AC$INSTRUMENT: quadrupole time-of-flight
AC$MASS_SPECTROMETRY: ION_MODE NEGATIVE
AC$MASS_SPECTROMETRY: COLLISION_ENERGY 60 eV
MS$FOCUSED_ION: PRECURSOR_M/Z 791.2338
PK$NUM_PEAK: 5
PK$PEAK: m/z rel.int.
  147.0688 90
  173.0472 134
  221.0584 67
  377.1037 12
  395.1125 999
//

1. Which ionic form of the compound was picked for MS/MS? [2M-H]-
2. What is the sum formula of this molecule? C21H15F3N4O
3. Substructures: amide, benzene ring, pyridine, trifluoromethyl
4. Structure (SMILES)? Cc1nc2ccc(NC(=O)c3ccccc3-c3ccc(C(F)(F)F)cc3)cn2n1
